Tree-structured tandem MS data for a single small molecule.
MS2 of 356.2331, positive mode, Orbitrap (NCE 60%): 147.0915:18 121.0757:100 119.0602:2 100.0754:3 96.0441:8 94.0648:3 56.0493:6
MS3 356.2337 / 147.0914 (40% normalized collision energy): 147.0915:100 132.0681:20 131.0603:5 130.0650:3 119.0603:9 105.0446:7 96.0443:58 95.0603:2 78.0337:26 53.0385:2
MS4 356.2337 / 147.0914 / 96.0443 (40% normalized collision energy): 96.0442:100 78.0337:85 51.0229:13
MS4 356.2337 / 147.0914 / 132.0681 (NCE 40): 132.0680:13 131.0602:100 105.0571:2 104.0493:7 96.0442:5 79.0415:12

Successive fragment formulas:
C21H30N3O2+, minus C12H19NO2 gives C9H11N2+, minus CH3 gives C8H8N2+
- Precursor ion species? [M+H]+
- Anyone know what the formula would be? C21H29N3O2
- SMILES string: CCCc1ccc(OCC(O)CN2CCN(c3ccccn3)CC2)cc1
